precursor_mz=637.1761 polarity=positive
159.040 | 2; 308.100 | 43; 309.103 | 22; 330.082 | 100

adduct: [2M+Na]+
formula: C15H12F3N3O
precursor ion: C30H24F6N6NaO2+
fragments: 330.082 C15H12F3N3NaO+
instrument: Bruker timsTOF Pro 2
collision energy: 40 eV
ccs: 222.2
